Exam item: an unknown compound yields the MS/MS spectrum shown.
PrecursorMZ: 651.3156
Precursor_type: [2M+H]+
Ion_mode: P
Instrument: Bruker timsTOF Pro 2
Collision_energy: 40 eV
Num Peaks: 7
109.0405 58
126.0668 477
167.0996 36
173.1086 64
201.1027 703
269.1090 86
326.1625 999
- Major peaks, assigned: 326.1625 C17H20N5O2+; 201.1027 C12H13N2O+; 173.1086 C11H13N2+; 126.0668 C5H8N3O+; 109.0405 C5H5N2O+
- Which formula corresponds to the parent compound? C17H19N5O2
- Any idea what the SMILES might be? Cn1cnc(C(=O)NC2CC(=O)N(C3CC3)C2c2cccnc2)c1
